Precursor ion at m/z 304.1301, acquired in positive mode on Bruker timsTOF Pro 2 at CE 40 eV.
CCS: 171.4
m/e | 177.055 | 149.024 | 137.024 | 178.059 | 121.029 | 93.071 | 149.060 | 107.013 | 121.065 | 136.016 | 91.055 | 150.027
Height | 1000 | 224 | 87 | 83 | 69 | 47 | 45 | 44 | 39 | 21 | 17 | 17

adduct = [M+H]+
neutral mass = 303.1219
formula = C15H17N3O4
groups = amide; benzene ring
smiles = Cc1nc(CN(C)C(=O)c2ccc3c(c2)OCCCO3)no1
name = N-methyl-N-[(5-methyl-1,2,4-oxadiazol-3-yl)methyl]-3,4-dihydro-2H-1,5-benzodioxepine-7-carboxamide
